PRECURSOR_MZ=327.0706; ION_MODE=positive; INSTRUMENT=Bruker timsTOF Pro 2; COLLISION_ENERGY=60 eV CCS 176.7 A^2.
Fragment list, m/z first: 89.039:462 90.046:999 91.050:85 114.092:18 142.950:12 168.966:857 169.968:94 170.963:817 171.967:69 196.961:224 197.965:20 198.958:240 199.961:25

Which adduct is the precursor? [M+H]+. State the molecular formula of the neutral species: C14H19BrN2O2. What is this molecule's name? 4-bromo-2-methyl-N-[(4-methylmorpholin-2-yl)methyl]benzamide. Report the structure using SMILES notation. Cc1cc(Br)ccc1C(=O)NCC1CN(C)CCO1.
